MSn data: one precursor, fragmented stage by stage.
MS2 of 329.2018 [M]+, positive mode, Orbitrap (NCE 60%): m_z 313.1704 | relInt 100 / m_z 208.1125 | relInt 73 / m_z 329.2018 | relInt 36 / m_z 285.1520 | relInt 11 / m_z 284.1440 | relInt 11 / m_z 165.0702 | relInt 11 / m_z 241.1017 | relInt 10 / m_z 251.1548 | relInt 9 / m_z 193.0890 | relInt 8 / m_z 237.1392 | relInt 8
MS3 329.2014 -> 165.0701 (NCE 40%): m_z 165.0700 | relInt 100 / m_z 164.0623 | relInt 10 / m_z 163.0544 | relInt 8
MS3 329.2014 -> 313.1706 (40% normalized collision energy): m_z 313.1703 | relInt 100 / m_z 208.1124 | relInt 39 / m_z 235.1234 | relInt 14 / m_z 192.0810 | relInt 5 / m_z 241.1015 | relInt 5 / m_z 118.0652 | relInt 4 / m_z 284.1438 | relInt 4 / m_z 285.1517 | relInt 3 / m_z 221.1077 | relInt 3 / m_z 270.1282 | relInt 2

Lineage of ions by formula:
C23H25N2+ -(C10H16N2)-> C13H9+
C23H25N2+ -(CH4)-> C22H21N2+
{"formula": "C23H25N2+", "smiles": "c1(C(=C2C=CC(=[N+](C)C)C=C2)c2ccc(N(C)C)cc2)ccccc1", "name": "Malachite green cation"}
